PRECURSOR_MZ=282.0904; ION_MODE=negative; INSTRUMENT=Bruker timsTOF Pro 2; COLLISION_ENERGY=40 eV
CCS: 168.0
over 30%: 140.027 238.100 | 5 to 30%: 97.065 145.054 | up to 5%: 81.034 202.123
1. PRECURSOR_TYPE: [M-H]-
2. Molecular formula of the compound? C14H18ClNO3
3. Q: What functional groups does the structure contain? carboxylic acid; amide; benzene ring; aryl chloride
4. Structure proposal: Cc1ccc(NC(=O)CC(C)(C)CC(=O)O)cc1Cl
